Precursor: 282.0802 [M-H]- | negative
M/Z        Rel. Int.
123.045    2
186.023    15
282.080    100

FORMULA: C13H17NO4S
PRECURSOR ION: C13H16NO4S-
SMILES: COc1ccccc1S(=O)(=O)NC(=O)C1CC1(C)C
NAME: (1S)-N-(2-methoxybenzenesulfonyl)-2,2-dimethylcyclopropane-1-carboxamide
INSTRUMENT: Orbitrap ID-X
COLLISION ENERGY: NCE 20%
